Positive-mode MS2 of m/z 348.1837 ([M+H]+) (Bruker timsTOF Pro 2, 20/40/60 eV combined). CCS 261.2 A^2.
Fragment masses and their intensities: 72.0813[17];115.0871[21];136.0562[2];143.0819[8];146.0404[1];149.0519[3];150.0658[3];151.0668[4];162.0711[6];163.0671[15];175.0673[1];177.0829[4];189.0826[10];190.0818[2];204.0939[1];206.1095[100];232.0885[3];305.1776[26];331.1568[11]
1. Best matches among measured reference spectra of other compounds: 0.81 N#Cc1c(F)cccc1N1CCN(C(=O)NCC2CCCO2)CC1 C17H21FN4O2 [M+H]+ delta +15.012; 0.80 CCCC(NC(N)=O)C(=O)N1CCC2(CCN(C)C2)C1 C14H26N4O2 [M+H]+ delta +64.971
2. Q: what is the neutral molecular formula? C17H22FN5O2
3. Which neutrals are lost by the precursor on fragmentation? CHNO (isocyanic acid) to 305.1776
4. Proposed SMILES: CCCC(NC(N)=O)C(=O)N1CCN(c2cccc(F)c2C#N)CC1
